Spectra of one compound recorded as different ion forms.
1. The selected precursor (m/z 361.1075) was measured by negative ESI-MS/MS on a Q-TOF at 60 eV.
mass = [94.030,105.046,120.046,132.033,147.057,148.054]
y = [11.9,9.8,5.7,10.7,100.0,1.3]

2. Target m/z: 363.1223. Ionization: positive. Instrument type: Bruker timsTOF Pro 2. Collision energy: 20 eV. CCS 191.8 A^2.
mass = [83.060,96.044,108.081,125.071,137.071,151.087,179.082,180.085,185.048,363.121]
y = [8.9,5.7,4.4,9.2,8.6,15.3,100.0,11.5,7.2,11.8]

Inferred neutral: 362.1148 from 361.1075 as [M-H]-, 362.1150 from 363.1223 as [M+H]+
Question: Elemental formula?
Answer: C17H19ClN4O3
Question: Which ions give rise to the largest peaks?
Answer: from the [M-H]- precursor, 147.057 C8H7N2O-; 120.046 C7H6NO-; 105.046 C6H5N2-; 94.030 C5H4NO-
Question: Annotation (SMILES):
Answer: CC(=O)Nc1ccc(NC(=O)CCCc2nc(C3CC3)no2)cc1Cl
